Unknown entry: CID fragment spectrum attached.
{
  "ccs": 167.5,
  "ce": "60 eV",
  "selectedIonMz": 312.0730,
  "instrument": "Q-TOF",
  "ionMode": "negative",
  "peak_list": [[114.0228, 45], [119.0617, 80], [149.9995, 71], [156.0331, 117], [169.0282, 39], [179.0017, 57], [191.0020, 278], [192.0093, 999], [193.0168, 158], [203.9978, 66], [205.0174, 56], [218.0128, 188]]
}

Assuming [M-H]-, what neutral mass results? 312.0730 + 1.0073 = 313.0803 Da.
Note: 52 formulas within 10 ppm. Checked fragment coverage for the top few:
C9H12ClN9O2 +0.1 ppm, 89%
C14H14ClF2N3O +3.0 ppm, 100%
C11H12FN5O5 -6.3 ppm, 91%
C10H15N7OS2 +7.4 ppm, 88%
C14H14ClF2N3O accounts for the largest share of fragment intensity and is selected (+3.0 ppm, RDBE 8).
Assigned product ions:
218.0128 C10H5ClN3O-, loss of C4H8F2
203.9978 C9H3ClN3O-, loss of C5H10F2
193.0168 C9H6ClN2O-, loss of C5H7F2N
192.0093 C9H5ClN2O-, loss of C5H8F2N
191.0020 C9H4ClN2O-, loss of C5H9F2N
149.9995 C7H3ClN2-, loss of C7H10F2NO
119.0617 C7H7N2-, loss of C7H6ClF2NO
Bond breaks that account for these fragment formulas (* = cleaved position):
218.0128 *CN(*)Cc1nc2ccc(Cl)cc2c(=O)[nH]1
203.9978 *N(*)Cc1nc2ccc(Cl)cc2c(=O)[nH]1
193.0168 *Cc1nc2ccc(Cl)cc2c(=O)[nH]1
192.0093 *Cc1nc2ccc(Cl)cc2c(=O)[nH]1
Structure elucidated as O=c1[nH]c(CN2CCCC2C(F)F)nc2ccc(Cl)cc12; its formula is C14H14ClF2N3O.
